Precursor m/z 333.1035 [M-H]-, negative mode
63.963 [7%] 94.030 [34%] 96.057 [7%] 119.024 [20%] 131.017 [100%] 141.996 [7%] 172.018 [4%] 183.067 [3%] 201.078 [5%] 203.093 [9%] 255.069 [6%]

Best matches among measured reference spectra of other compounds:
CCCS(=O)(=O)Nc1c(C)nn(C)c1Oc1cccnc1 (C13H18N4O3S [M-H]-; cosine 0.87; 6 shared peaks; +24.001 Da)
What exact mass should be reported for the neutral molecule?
334.1100
Formulas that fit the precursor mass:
C11H21ClF2N2O5 (+0.2 ppm), C15H15F5N2O (+1.0 ppm), C15H18N4O3S (+2.4 ppm), C10H19ClN8OS (+5.0 ppm), C10H18F4N4O2S (+6.3 ppm); 79 CHNOPSFCl formulas within 10 ppm
Based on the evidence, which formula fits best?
C15H18N4O3S
SMILES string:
C#CCCCS(=O)(=O)Nc1c(C)nn(C)c1Oc1cccnc1
Which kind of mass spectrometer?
Bruker timsTOF Pro 2
CE:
40 eV
CCS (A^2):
176.9
